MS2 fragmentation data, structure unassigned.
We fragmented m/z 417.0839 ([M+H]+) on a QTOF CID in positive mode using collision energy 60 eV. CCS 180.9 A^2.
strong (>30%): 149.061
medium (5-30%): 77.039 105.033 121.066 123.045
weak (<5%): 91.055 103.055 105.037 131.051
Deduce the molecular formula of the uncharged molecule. C18H16ClF3N2O4. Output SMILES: FC(F)(F)c1cc(Cl)c(=O)n(CC(=O)N(C)Cc2ccc3c(c2)OCCO3)c1.
